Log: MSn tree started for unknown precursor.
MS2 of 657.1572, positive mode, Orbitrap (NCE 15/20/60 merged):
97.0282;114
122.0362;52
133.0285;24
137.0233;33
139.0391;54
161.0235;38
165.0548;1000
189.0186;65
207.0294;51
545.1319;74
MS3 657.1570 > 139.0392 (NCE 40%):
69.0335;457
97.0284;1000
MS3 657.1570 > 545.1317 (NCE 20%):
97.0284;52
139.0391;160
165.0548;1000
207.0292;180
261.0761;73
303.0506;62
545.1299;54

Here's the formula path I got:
C30H29N2O15+ -(C23H22N2O12)-> C7H7O3+
ADDUCT	[M+H]+
FORMULA	C30H28N2O15
CLASS	Nucleosides, nucleotides, and analogues / Pyrimidine nucleosides
SMILES	C=C(Oc1cc(C(=O)OCC2OC(n3ccc(=O)[nH]c3=O)C(OC(C)=O)C2OC(=O)c2c(C)cc(O)cc2OC)ccc1O)C(=O)O
